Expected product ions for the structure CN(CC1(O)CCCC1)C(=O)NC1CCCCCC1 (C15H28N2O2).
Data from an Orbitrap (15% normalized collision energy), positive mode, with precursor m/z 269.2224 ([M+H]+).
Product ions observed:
251.2116 100 C15H27N2O+
112.1117 59 C7H14N+
130.1223 42 C7H16NO+
269.2223 33 C15H29N2O2+
